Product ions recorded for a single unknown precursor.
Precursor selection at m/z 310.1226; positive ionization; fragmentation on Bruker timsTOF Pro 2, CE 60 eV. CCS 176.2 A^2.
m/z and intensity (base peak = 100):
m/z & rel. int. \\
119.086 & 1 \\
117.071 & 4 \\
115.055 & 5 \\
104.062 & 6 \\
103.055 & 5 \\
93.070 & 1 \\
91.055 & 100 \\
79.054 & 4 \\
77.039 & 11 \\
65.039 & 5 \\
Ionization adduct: [M+H]+. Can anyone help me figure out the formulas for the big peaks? 117.071 C9H9+, 104.062 C8H8+, 103.055 C8H7+, 91.055 C7H7+, 79.054 C6H7+, 77.039 C6H5+. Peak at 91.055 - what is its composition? C7H7+. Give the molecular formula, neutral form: C14H19N3O3S. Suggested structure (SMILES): CCCc1ccc(S(=O)(=O)Nc2nnc(CCC)o2)cc1.
